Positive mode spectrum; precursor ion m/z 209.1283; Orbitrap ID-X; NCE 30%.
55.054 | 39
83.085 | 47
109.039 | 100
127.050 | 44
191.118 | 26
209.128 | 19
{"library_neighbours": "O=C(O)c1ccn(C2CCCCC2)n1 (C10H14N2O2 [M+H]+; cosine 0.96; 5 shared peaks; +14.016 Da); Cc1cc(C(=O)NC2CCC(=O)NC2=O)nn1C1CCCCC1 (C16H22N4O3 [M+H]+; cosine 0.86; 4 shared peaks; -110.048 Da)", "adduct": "[M+H]+", "neutral_mass": "208.1212", "candidate_formulas": "C11H16N2O2 (-0.7 ppm), C6H17ClN6 (+3.4 ppm)", "formula": "C11H16N2O2", "precursor_ion": "C11H17N2O2+", "groups": "carboxylic acid, pyrazole", "smiles": "Cc1cc(C(=O)O)nn1C1CCCCC1", "name": "1-cyclohexyl-5-methyl-1H-pyrazole-3-carboxylic acid"}
